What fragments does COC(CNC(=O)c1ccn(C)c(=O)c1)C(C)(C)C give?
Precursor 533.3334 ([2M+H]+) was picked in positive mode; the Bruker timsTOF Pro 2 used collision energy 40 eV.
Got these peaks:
122.0618/8 <C7H8NO+>
136.0408/9 <C7H6NO2+>
153.0646/15 <C7H9N2O2+>
165.0555/4
165.0640/21 <C8H9N2O2+>
165.0687/12
179.0832/10 <C9H11N2O2+>
235.1436/4 <C13H19N2O2+>
267.1722/100 <C14H23N2O3+>
CCS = 239.4
